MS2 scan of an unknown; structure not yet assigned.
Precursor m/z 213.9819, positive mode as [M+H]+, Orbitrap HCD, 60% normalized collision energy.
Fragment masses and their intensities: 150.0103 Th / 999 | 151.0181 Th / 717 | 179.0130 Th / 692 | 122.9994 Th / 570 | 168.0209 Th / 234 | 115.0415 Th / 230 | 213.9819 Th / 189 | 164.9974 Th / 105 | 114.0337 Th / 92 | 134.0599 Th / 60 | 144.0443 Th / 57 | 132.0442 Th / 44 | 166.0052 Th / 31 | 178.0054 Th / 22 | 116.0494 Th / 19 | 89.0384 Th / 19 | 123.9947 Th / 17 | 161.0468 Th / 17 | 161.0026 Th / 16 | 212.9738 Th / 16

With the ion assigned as [M+H]+, the free molecule has mass 213.9819 - 1.0073 = 212.9746.
There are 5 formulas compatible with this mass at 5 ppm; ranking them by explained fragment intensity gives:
C9H5Cl2NO -0.9 ppm, 92%
C8H5ClNO2P -0.1 ppm, 91%
C4H2ClF2N3O3 -3.1 ppm, 15%
C7HClFN3O2 +2.3 ppm, 0%
Rather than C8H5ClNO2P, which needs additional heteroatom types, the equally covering C9H5Cl2NO is selected (-0.9 ppm, RDBE 7).
Assign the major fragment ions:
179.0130 C9H6ClNO+, loss of a chlorine radical (Cl)
151.0181 C8H6ClN+, loss of CClO
150.0103 C8H5ClN+, loss of CHClO
144.0443 C9H6NO+, loss of Cl2
115.0415 C8H5N+, loss of CHCl2O
114.0337 C8H4N+, loss of CH2Cl2O
Assign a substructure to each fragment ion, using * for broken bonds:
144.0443 *c1cc(*)c2cccnc2c1O
The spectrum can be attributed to chloroxine, C9H5Cl2NO, Oc1c(Cl)cc(Cl)c2cccnc12.
